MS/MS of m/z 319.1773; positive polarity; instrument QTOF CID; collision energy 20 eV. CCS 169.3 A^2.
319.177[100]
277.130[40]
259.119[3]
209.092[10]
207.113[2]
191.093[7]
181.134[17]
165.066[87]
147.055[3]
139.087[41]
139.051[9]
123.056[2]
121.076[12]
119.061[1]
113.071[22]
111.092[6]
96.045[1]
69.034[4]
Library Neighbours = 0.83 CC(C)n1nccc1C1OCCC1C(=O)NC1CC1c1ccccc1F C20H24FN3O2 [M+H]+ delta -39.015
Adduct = [M+H]+
Formula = C16H22N4O3
Smiles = Cc1cc(CNC(=O)C2CCOC2c2ccnn2C(C)C)on1
Name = (2S,3S)-N-[(3-methyl-1,2-oxazol-5-yl)methyl]-2-[1-(propan-2-yl)-1H-pyrazol-5-yl]oxolane-3-carboxamide
